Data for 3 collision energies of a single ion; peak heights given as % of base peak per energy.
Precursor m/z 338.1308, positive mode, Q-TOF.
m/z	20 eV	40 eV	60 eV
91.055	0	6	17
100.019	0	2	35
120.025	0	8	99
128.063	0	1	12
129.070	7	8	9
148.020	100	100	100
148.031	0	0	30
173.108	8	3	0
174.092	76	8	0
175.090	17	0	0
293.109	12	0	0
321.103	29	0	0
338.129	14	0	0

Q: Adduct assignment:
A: [M+H]+
Q: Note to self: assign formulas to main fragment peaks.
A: 321.103 C19H14FN2O2+, 293.109 C18H14FN2O+, 174.092 C11H12NO+, 148.020 C8H3FNO+, 120.025 C7H3FN+, 100.019 C7H2N+, 91.055 C7H7+
Q: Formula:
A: C19H16FN3O2
Q: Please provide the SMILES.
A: N#Cc1ccc(F)c(C(=O)NC2CCC(=O)NC2c2ccccc2)c1
Q: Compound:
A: rac-5-cyano-2-fluoro-N-[(2R,3S)-6-oxo-2-phenylpiperidin-3-yl]benzamide
